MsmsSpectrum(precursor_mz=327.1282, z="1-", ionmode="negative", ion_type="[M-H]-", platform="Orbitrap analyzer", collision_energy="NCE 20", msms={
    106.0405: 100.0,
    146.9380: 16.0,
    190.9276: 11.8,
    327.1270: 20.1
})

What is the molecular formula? C17H20N4OS
What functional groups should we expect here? amide, thiophene, imidazole, pyrazole
Report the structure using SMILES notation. C1CCC(C(=O)NCCn2ccn3nccc23)(c2cccs2)C1
